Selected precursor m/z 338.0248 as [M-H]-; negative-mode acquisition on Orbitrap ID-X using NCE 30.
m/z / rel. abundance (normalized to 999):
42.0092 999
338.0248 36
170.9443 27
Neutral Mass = 339.0331
Formula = C12H14BrN5O2
Smiles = CCCn1nnnc1NC(=O)COc1ccc(Br)cc1
Name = 2-(4-bromophenoxy)-N-(1-propyl-1H-tetraazol-5-yl)acetamide
